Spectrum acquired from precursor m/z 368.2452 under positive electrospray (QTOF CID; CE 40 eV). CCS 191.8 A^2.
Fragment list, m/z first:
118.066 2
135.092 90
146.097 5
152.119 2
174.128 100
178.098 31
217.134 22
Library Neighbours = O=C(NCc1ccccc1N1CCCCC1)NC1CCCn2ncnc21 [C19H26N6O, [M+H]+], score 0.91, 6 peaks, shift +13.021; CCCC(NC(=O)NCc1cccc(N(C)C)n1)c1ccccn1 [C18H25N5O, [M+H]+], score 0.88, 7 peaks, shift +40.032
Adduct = [M+H]+
Candidate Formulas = C18H30FN5O2 (-1.2 ppm), C21H29N5O (+1.9 ppm), C17H34FNO6 (+2.5 ppm), C15H31F2N5O3 (-4.3 ppm), C13H30FN7O4 (+9.8 ppm); 23 CHNOPSFCl formulas within 10 ppm
Formula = C21H29N5O
Fragments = 217.134 C13H17N2O+, 178.098 C9H12N3O+, 174.128 C12H16N+, 146.097 C10H12N+, 135.092 C8H11N2+
Smiles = O=C(NCc1cn2c(n1)CCCC2)NCc1ccccc1N1CCCCC1
